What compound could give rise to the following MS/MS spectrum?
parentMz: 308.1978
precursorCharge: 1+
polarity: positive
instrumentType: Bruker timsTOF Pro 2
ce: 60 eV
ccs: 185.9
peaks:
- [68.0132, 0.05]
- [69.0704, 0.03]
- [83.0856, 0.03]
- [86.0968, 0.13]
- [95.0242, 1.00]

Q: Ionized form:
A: [M+H]+
Q: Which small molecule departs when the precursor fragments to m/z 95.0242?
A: C12H23NO2
Q: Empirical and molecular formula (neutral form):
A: C16H25N3O3
Q: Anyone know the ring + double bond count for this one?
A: 6
Q: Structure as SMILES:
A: CC(C)(C)C(NC(=O)c1cnn(C2CCCCC2)c1)C(=O)O
